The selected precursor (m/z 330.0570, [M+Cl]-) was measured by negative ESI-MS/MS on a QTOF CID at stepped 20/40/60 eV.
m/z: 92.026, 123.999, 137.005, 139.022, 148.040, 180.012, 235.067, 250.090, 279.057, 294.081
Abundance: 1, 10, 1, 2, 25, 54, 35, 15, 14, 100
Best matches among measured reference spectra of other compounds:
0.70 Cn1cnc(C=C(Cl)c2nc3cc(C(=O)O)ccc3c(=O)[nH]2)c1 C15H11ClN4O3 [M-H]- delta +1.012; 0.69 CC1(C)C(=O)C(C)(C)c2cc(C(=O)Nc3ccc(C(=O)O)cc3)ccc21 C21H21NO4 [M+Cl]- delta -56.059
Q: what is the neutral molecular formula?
C14H17NO4S
Report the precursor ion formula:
C14H17ClNO4S-
Structure, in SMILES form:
CS(=O)c1ccc(C(=O)N2CCC(C)(C(=O)O)C2)cc1
What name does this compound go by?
1-(4-methanesulfinylbenzoyl)-3-methylpyrrolidine-3-carboxylic acid
